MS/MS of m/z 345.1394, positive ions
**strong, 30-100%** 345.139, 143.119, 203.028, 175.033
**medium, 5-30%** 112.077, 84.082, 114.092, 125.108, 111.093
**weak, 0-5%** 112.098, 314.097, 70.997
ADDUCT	[M+H]+
NEUTRAL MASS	344.1307
CANDIDATE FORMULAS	C22H17FN2O (-1.1 ppm), C17H20N4O2S (+4.1 ppm), C13H25FO7S (+4.7 ppm), C10H21FN4O8 (-6.4 ppm), C8H22Cl2N10O (-9.8 ppm); 70 CHNOPSFCl formulas within 10 ppm
FORMULA	C17H20N4O2S
FRAGMENTS	203.028 C10H7N2OS+, 175.033 C9H7N2S+, 143.119 C7H15N2O+
SMILES	CNC(=O)C1CCCN(C(=O)Cc2csc(-c3cccnc3)n2)C1
INSTRUMENT	Bruker timsTOF Pro 2
COLLISION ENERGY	20/40/60 eV combined
CCS	179.0
